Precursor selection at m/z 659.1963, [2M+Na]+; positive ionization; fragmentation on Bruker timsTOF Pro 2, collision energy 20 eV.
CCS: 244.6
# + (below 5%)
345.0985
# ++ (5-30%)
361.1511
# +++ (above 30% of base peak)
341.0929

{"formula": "C16H18N2O3S", "fragments": "341.0929 C16H18N2NaO3S+"}
